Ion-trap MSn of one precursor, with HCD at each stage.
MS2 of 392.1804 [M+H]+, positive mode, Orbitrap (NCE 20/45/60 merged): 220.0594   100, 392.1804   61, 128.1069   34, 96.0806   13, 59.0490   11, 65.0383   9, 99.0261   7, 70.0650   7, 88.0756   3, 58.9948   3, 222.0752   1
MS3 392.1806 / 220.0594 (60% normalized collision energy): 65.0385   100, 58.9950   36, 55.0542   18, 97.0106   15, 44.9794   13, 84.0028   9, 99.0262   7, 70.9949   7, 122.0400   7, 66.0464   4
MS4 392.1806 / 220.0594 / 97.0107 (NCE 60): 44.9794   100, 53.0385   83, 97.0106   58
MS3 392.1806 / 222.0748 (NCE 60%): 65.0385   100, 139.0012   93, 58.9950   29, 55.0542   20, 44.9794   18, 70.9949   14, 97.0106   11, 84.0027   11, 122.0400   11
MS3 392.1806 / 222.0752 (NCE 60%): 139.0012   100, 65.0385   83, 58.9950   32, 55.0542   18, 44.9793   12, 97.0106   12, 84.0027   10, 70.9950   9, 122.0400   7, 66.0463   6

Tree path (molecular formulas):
C20H27FN3O2S+, minus C8H16N2O2 gives C12H11FNS+
C20H27FN3O2S+, minus C8H14N2O2 gives C12H13FNS+
C20H27FN3O2S+, minus C8H14N2O2 gives C12H13FNS+
Question: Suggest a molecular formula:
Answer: C20H26FN3O2S
Question: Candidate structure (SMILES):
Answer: c1cccc(-c2nc(C(C)(C)C(=O)NC3CCN(CCOC)C3)cs2)c1F
